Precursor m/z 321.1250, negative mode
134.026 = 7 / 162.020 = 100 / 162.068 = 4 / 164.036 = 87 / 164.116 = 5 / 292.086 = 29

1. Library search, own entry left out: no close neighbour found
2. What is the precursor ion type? [M-H]-
3. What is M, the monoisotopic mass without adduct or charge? 322.1317
4. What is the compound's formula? C19H18N2O3
5. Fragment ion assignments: 292.086 C17H12N2O3-; 164.036 C8H6NO3-; 162.068 C10H10O2-; 162.020 C8H4NO3-; 134.026 C7H4NO2-
6. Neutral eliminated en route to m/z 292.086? C2H5
7. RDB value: 12
8. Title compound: N-[4-ethoxy-3-(hydroxymethyl)phenyl]isoquinoline-4-carboxamide
9. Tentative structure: CCOc1ccc(NC(=O)c2cncc3ccccc23)cc1CO
10. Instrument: Bruker timsTOF Pro 2
11. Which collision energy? 40 eV
12. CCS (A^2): 193.3
